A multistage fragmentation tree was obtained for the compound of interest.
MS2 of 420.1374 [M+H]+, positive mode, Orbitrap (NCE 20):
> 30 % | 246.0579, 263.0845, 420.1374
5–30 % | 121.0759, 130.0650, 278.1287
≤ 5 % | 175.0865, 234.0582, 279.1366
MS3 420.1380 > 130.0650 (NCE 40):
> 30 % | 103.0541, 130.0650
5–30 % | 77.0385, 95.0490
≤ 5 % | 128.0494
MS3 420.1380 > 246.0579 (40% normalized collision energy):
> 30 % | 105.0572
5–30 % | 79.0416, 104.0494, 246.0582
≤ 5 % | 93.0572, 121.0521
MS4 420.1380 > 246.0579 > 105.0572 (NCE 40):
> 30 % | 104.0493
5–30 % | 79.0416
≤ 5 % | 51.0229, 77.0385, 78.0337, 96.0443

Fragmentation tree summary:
C23H22N3O3S+ -(C14H14N2O3S)-> C9H8N+
C23H22N3O3S+ -(C10H10N2O)-> C13H12NO2S+ -(C6H5O2S)-> C7H7N+
Molecular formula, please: C23H21N3O3S. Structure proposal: O=C(Cc1c[nH]c2ccccc12)NCC(c1cccnc1)S(=O)(=O)c1ccccc1.
